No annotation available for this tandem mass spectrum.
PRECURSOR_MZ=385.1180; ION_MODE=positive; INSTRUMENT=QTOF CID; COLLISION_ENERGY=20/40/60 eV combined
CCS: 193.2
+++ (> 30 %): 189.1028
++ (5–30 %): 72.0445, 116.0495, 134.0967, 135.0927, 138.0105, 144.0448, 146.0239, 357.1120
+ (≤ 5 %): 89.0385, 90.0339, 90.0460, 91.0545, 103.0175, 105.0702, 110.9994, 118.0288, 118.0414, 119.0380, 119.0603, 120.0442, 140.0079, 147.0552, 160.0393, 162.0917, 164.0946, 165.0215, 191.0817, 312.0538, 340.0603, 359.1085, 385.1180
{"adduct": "[M+H]+", "precursor_ion": "C18H18ClN6O2+", "formula": "C18H17ClN6O2", "smiles": "CN(C)C(=O)c1ccc(NC(=O)Cn2nnc(-c3cccc(Cl)c3)n2)cc1", "name": "4-{2-[5-(3-chlorophenyl)-2H-1,2,3,4-tetrazol-2-yl]acetamido}-N,N-dimethylbenzamide"}
